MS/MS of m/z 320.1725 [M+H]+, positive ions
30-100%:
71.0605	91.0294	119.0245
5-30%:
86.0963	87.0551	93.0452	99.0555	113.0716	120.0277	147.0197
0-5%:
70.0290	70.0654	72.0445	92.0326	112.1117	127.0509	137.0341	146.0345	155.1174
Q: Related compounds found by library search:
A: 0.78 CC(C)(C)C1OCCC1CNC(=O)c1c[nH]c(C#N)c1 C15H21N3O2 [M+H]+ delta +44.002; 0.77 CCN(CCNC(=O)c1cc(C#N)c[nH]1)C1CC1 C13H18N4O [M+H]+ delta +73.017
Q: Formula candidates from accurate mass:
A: C15H21N5O3 (+2.5 ppm), C9H22N9O2P (+5.7 ppm), C14H25NO7 (+6.6 ppm); 20 CHNOPSFCl formulas within 10 ppm
Q: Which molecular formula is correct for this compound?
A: C15H21N5O3
Q: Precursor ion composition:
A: C15H22N5O3+
Q: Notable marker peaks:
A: 86.0963 = leucine/isoleucine immonium
Q: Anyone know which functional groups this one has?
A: amide, lactam, urea, pyridine, piperazine
Q: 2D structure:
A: CC(C)CC1C(=O)NCCN1C(=O)Nc1cccc(C(N)=O)n1
Q: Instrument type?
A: Bruker timsTOF Pro 2
Q: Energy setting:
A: 60 eV
Q: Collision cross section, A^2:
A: 179.9
